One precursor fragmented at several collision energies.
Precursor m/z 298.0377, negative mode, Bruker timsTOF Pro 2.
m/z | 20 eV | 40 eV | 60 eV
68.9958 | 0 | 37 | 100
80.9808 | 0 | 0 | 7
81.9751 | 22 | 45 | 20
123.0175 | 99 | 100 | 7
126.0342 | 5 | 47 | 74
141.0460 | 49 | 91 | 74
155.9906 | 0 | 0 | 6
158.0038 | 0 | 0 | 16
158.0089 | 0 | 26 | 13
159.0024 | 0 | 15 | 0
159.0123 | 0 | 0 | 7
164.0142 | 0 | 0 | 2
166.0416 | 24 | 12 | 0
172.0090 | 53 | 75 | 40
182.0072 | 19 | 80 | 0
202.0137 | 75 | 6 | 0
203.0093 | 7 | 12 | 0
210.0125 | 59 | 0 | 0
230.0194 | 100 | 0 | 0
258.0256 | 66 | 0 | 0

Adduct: [M-H]-
Fragments: 258.0256 C11H5FN5S-, 68.9958 CF3-
Formula: C11H8F3N5S
Smiles: N#Cc1ccc(CSc2nnnn2CC(F)(F)F)cc1
Name: 4-({[1-(2,2,2-trifluoroethyl)-1H-1,2,3,4-tetrazol-5-yl]sulfanyl}methyl)benzonitrile
